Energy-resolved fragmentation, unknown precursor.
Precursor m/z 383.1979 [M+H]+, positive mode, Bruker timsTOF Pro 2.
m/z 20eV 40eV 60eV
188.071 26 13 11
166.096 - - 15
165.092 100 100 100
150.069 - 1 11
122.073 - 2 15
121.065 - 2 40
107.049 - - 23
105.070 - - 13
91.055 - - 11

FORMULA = C22H26N2O4
SMILES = COc1cc(C)c(CN(C)C(=O)c2ccc3c(c2)CCCC(=O)N3)cc1OC
